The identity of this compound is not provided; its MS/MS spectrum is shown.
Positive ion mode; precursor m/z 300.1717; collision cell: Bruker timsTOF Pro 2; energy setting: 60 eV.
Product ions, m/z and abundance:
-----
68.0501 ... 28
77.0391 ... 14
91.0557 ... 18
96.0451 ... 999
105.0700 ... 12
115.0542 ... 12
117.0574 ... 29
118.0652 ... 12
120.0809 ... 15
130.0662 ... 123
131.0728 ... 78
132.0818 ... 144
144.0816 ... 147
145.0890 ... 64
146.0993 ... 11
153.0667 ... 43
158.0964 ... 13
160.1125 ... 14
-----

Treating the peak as [M+H]+ leaves a neutral of 300.1717 - 1.0073 = 299.1644 Da.
Note: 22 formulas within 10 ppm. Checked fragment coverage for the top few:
C14H22FN3O3 -0.3 ppm, 83%
C15H26NO3P -2.0 ppm, 83%
C17H21N3O2 +3.5 ppm, 99%
C10H18FN9O +8.7 ppm, 100%
Candidate C17H21N3O2 preferred (+3.5 ppm, RDBE 9); candidates such as C10H18FN9O achieve the same coverage only with more heteroatom kinds.
Working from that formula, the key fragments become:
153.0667 C7H9N2O2+, loss of C10H13N
145.0890 C10H11N+, loss of C7H11N2O2
144.0816 C10H10N+, loss of C7H12N2O2
132.0818 C9H10N+, loss of C8H12N2O2
131.0728 C9H9N+, loss of C8H13N2O2
130.0662 C9H8N+, loss of C8H14N2O2
Assign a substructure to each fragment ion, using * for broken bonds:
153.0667 *Cc1cn(C)c(=O)n(C)c1=O
145.0890 *N1CCC(C)c2ccccc21
144.0816 *N1CCC(C)c2ccccc21
132.0818 *C1CCN(*)c2ccccc21
This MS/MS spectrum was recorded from CC1CCN(Cc2cn(C)c(=O)n(C)c2=O)c2ccccc21, which has the formula C17H21N3O2.
